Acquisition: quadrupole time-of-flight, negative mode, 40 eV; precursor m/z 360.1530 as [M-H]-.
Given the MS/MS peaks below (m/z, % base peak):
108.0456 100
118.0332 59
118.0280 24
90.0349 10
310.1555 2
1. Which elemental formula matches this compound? C19H21F2N3O2
2. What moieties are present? amide; tertiary amine; aniline nitrogen; benzene ring; piperazine
3. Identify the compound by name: N-[2-(difluoromethoxy)phenyl]-2-(4-phenylpiperazin-1-yl)acetamide
4. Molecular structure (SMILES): O=C(CN1CCN(c2ccccc2)CC1)Nc1ccccc1OC(F)F
